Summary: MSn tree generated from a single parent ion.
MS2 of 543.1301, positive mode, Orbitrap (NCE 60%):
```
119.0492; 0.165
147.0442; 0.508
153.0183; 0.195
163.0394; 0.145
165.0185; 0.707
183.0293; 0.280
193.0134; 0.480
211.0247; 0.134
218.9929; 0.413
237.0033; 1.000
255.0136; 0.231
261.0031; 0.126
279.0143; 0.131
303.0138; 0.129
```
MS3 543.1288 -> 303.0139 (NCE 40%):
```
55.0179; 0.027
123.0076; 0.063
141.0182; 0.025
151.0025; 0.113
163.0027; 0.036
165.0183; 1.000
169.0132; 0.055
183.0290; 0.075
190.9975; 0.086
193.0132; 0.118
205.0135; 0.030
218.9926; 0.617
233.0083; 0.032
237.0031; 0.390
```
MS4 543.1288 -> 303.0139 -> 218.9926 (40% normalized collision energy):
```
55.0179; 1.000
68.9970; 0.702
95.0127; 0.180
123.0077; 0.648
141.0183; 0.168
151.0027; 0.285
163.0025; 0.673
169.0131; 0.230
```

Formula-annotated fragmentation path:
C30H23O10+ -(C16H16O2)-> C14H7O8+
adduct: [M+H]+
formula: C30H22O10
class: Phenylpropanoids and polyketides > Flavonoids > Biflavonoids and polyflavonoids
smiles: O=C1CC(c2ccc(O)cc2)Oc2cc(O)c(-c3c(O)cc(O)c4c3OC(c3ccc(O)cc3)CC4=O)c(O)c21
name: Rhusflavone
